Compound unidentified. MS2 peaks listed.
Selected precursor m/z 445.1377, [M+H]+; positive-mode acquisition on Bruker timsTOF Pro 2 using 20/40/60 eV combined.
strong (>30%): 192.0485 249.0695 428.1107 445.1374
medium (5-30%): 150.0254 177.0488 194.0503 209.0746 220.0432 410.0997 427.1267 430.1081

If [M+H]+ is correct, the neutral compound is 445.1377 - 1.0073 = 444.1304 Da.
Mass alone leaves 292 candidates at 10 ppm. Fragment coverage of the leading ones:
C17H23F2N6O2PS -1.0 ppm, 67%
C21H22ClFN6S +1.1 ppm, 76%
C14H21F4N6O4P +1.4 ppm, 76%
C21H24N4O3S2 +3.2 ppm, 87%
m/z 410.0997 is explained by C21H24N4O3S2 as C21H20N3O2S2+; no subformula of C21H22ClFN6S matches it.
Final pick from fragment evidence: C21H24N4O3S2, at +3.2 ppm, RDBE 12.
My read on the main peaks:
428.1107 C21H22N3O3S2+, loss of ammonia (H3N)
410.0997 C21H20N3O2S2+, loss of H5NO
249.0695 C12H13N2O2S+, loss of C9H12N2OS
192.0485 C10H10NOS+, loss of C11H15N3O2S
150.0254 C7H6N2S+, loss of C14H19N2O3S
In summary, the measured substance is COCCn1c(SCC(=O)Nc2sc3c(c2C(N)=O)CCCC3)nc2ccccc21, of composition C21H24N4O3S2.
